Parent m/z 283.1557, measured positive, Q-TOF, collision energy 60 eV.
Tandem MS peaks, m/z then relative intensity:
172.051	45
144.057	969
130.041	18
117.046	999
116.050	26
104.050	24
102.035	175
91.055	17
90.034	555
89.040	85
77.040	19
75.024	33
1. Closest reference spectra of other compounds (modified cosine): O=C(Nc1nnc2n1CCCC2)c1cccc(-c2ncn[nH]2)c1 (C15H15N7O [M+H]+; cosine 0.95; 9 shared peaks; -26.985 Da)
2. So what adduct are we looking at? [M+H]+
3. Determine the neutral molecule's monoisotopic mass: 282.1481
4. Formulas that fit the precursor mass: C16H18N4O (+1.3 ppm), C16H26S2 (+2.9 ppm), C14H23N2O2P (-4.6 ppm), C12H26O5S (-5.9 ppm); 19 CHNOPSFCl formulas within 10 ppm
5. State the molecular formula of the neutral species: C16H18N4O
6. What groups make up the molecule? amide; benzene ring; pyrrolidine
7. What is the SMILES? c1ccc(-c2ncn[nH]2)cc1C(=O)N1CCCC1C1CC1
